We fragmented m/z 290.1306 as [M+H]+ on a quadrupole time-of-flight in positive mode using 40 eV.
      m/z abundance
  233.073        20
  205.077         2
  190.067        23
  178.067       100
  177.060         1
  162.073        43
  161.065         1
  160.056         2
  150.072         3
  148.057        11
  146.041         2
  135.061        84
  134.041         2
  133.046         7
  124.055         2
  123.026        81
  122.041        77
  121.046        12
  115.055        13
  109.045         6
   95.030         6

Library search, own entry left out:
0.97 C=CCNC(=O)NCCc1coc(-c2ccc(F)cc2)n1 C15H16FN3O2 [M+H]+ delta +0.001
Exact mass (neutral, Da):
289.1227
Neutral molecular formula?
C15H16FN3O2
Assigned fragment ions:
233.073 C12H10FN2O2+, 190.067 C11H9FNO+, 178.067 C10H9FNO+, 162.073 C10H9FN+, 148.057 C9H7FN+
Which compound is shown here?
3-cyclopropyl-1-{2-[2-(4-fluorophenyl)-1,3-oxazol-4-yl]ethyl}urea
What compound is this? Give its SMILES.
Fc1ccc(-c2nc(CCNC(=O)NC3CC3)co2)cc1
